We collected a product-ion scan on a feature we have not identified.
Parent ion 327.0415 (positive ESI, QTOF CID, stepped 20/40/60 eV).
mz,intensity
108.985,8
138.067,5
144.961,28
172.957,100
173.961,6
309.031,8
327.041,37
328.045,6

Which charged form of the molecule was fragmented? [M+H]+. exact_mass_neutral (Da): 326.0337. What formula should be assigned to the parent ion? C13H13Cl2N4O2+. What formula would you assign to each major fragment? 309.031 C13H11Cl2N4O+; 172.957 C7H3Cl2O+; 144.961 C6H3Cl2+; 138.067 C6H8N3O+; 108.985 C6H2Cl+. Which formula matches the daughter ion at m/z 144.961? C6H3Cl2+. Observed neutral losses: H2O (water) to 309.031. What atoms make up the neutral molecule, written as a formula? C13H12Cl2N4O2. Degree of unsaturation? 9. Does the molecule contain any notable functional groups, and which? amide; benzene ring; aryl chloride. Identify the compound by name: 2,4-dichloro-N-[(2R,3S)-2-(1H-1,2,4-triazol-5-yl)oxolan-3-yl]benzamide. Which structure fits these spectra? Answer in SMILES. O=C(NC1CCOC1c1ncn[nH]1)c1ccc(Cl)cc1Cl.
